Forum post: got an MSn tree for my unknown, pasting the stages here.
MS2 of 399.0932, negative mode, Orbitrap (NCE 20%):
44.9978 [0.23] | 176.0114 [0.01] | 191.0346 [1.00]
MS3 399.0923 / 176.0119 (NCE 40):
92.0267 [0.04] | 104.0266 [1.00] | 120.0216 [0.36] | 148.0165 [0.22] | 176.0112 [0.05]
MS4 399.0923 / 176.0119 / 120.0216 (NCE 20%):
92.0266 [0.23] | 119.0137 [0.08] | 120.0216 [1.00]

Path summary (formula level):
C17H19O11-, minus C8H15O7 gives C9H4O4-, minus C2O2 gives C7H4O2-
Which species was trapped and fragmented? [M+HCOO]-
Q: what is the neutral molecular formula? C16H18O9
Can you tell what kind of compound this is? Coumarin glycosides
Proposed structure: COc1cc2oc(=O)ccc2cc1OC1OC(CO)C(O)C(O)C1O
Exam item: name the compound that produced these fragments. Magnolioside
